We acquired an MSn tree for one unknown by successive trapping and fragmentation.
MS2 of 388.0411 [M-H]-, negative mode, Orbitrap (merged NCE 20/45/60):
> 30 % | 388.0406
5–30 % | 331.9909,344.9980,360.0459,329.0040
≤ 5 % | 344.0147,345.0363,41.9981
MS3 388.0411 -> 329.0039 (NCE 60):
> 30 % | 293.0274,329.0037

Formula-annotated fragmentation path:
C19H13Cl2FN3O- -(C2H5NO)-> C17H8Cl2FN2-
Top-ranked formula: C19H14Cl2FN3O. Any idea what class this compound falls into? Alkaloids and derivatives > Harmala alkaloids. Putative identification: Cipargamin. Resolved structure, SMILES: CC1Cc2c([nH]c3cc(Cl)c(F)cc23)C2(N1)C(=O)Nc1ccc(Cl)cc12.
